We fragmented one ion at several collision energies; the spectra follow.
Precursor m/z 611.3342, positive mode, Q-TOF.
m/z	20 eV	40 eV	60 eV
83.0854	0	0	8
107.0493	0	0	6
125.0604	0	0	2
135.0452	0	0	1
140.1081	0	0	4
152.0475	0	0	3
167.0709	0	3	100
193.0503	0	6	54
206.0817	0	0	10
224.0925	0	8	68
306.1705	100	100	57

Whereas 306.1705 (C17H24NO4+) is the most intense fragment under gentle conditions, 167.0709 (C9H11O3+) prevails under harsh ones.
So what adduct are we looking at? [2M+H]+
Identify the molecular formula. C17H23NO4
Structure, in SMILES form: COc1cc(C(=O)N(C)C2CCCCC2)cc2c1OCCO2
